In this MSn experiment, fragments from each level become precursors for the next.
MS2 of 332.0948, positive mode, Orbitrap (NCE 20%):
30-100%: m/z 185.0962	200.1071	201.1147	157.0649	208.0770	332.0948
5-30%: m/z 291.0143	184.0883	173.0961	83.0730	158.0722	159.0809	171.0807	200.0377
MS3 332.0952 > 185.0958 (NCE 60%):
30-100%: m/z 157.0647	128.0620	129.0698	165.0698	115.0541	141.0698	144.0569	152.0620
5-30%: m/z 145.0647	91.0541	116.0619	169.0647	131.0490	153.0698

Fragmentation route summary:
C17H18NO4S+ -(C4H5NO3S)-> C13H13O+
1. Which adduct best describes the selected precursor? [M+H]+
2. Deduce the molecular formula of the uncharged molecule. C17H17NO4S
3. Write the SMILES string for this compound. O=S(=O)(c1ccoc1)N1CCCC2(C=Cc3ccccc3O2)C1
